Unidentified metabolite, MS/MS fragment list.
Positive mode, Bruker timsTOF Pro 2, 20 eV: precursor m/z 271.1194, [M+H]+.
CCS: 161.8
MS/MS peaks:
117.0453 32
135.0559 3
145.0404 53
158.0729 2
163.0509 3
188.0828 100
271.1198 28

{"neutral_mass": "270.1117", "precursor_ion": "C14H15N4O2+", "fragments": "188.0828 C10H10N3O+, 145.0404 C8H5N2O+, 135.0559 C7H7N2O+, 117.0453 C7H5N2+", "formula": "C14H14N4O2", "rdbe": "10", "groups": "amide, nitrile, pyridine", "smiles": "CN(Cc1cc(C)on1)C(=O)c1ccc(C#N)c(C)n1"}
